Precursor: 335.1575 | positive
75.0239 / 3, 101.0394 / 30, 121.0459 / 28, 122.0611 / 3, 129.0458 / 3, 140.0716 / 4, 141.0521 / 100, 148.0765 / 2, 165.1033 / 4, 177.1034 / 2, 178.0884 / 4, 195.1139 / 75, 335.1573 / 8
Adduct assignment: [M+H]+
Formulas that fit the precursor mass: C13H23F5N2S (0.0 ppm), C11H20F2N8S (+0.8 ppm), C18H20F2N2O2 (+2.8 ppm), C20H27ClS (-5.9 ppm), C11H25F2N2O5P (+9.9 ppm); 51 CHNOPSFCl formulas within 10 ppm
Elemental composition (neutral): C18H20F2N2O2
The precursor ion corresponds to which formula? C18H21F2N2O2+
Label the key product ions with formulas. 195.1139 C10H15N2O2+; 141.0521 C8H7F2+; 140.0716 C7H10NO2+
Identify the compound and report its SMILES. COc1ccc(C2OCCC2NC(C)c2ccc(F)cc2F)cn1
MS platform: Bruker timsTOF Pro 2
Energy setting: stepped 20/40/60 eV
Collision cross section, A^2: 177.2
